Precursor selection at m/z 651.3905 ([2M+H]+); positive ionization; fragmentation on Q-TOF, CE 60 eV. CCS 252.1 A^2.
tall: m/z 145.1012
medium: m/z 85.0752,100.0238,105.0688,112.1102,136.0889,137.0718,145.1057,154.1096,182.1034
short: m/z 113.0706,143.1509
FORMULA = C18H23N5O
SMILES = C1CCc2ccc(C)cc2C1n1cc(CN2CCNC(=O)C2)nn1
NAME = 4-({1-[(1R)-7-methyl-1,2,3,4-tetrahydronaphthalen-1-yl]-1H-1,2,3-triazol-4-yl}methyl)piperazin-2-one
